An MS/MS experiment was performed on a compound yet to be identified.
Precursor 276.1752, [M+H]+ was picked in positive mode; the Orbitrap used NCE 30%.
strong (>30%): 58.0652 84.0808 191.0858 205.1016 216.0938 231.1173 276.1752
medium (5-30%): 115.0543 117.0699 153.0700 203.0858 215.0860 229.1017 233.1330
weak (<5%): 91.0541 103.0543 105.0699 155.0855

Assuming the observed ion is [M+H]+, M is 276.1752 - 1.0073 = 275.1679 Da.
My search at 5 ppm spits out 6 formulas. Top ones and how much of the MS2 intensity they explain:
C20H21N +1.9 ppm, 95%
C12H22F5N +2.5 ppm, 75%
C10H19F2N7 +3.4 ppm, 90%
Formula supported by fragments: C20H21N, +1.9 ppm, RDBE 11.
Main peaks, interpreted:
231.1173 C18H15+, loss of dimethylamine or ethylamine (C2H7N)
229.1017 C18H13+, loss of C2H9N
216.0938 C17H12+, loss of C3H10N
215.0860 C17H11+, loss of C3H11N
205.1016 C16H13+, loss of C4H9N
191.0858 C15H11+, loss of C5H11N
115.0543 C9H7+, loss of C11H15N
84.0808 C5H10N+, loss of C15H12
58.0652 C3H8N+, loss of C17H14; dimethyliminium
Matched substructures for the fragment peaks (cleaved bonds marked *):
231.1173 *CCC=C1c2ccccc2C=Cc2ccccc21
229.1017 *CCC=C1c2ccccc2C=Cc2ccccc21
216.0938 *CC=C1c2ccccc2C=Cc2ccccc21
215.0860 *CC=C1c2ccccc2C=Cc2ccccc21
Class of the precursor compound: Benzenoids / Dibenzocycloheptenes
Verdict: cyclobenzaprine, formula C20H21N, SMILES CN(C)CCC=C1c2ccccc2C=Cc2ccccc21.
